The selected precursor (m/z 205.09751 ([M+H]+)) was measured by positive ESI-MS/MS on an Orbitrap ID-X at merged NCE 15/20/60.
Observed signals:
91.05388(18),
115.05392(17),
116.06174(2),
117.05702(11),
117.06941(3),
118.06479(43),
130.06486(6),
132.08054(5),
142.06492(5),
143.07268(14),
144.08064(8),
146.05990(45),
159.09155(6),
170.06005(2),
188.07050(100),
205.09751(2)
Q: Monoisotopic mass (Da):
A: 204.0899
Q: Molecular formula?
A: C11H12N2O2
Q: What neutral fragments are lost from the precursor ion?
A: H3N (ammonia) to 188.07050
Q: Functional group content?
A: carboxylic acid; primary amine; benzene ring; indole
Q: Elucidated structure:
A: NC(Cc1c[nH]c2ccccc12)C(=O)O
Q: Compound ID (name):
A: L-tryptophan
Q: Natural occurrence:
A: Atractylodes lancea, Solanum lycopersicum, Caenorhabditis elegans and 29 more
